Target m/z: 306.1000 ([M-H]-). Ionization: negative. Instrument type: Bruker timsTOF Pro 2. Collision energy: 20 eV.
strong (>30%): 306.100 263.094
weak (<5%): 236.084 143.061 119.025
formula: C16H13N5O2
groups: amide, benzene ring, pyridine, pyrazole
smiles: NC(=O)c1cccc(NC(=O)c2cccc(-n3cccn3)c2)n1
name: 6-[3-(1H-pyrazol-1-yl)benzamido]pyridine-2-carboxamide
